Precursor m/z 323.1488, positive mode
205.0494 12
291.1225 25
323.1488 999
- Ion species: [M+H]+
- Elemental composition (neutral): C17H22O6
- What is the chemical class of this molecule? Coumarins and derivatives
- Metabolite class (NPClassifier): Shikimates and Phenylpropanoids; Coumarins
- Compound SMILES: COc1cc2oc(=O)ccc2c(OC)c1CC(O)C(C)(C)OC
- Identify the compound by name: 6-[(2S)-2-hydroxy-3-methoxy-3-methylbutyl]-5,7-dimethoxychromen-2-one
- Instrument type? Orbitrap ID-X
- Collision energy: NCE 20
